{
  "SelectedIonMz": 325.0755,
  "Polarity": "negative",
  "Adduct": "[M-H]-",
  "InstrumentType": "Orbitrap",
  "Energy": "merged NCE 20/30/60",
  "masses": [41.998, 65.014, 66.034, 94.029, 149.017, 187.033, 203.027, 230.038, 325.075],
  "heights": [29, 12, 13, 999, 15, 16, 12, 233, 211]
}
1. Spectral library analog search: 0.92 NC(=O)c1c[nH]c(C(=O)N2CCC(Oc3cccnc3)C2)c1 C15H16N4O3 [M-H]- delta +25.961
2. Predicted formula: C16H14N4O2S
3. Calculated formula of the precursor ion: C16H13N4O2S-
4. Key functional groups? amide; pyridine; thiophene; pyrazole
5. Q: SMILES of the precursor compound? O=C(c1cc(-c2cccs2)[nH]n1)N1CC(Oc2cccnc2)C1
